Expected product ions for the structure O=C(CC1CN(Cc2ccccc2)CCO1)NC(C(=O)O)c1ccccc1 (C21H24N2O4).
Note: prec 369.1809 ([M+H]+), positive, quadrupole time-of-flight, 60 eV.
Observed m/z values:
'77.0392': 6 C6H5+, '79.0549': 19 C6H7+, '84.0450': 22 C4H6NO+, '91.0547': 100 C7H7+, '104.0499': 8 C7H6N+, '107.0496': 15 C7H7O+, '135.0447': 9 C8H7O2+, '144.0810': 7 C10H10N+, '172.0761': 6 C11H10NO+
